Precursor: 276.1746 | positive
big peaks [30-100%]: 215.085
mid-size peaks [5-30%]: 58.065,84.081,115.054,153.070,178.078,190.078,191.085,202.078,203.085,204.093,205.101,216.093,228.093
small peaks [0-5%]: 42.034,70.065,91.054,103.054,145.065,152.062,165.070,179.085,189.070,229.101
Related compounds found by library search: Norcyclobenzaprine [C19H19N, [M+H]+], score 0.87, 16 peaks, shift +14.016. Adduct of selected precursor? [M+H]+. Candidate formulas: C20H21N (-0.3 ppm), C12H22F5N (+0.3 ppm), C10H19F2N7 (+1.2 ppm), C12H25N3O2S (+2.1 ppm), C7H20F3N7O (-3.0 ppm); 6 CHNOPSFCl formulas within 5 ppm. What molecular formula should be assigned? C20H21N. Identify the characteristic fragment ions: 58.065 = dimethyliminium. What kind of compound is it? Benzenoids > Dibenzocycloheptenes. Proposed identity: cyclobenzaprine. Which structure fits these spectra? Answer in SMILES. c12ccccc1C=Cc1ccccc1C2=CCCN(C)C. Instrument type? Orbitrap ID-X. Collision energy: NCE 60%.
